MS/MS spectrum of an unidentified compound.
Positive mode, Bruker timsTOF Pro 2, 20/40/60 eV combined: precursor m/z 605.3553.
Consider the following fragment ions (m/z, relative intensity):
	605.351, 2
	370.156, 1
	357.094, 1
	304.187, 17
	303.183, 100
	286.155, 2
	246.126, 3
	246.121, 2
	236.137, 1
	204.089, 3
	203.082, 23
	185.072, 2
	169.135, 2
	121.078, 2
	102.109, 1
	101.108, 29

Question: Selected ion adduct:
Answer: [2M+H]+
Question: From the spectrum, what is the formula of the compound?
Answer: C16H22N4O2
Question: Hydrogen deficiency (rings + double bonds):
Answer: 8
Question: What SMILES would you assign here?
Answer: C1CNC(C)CN1C(=O)CCCc1ccc2[nH]c(=O)[nH]c2c1
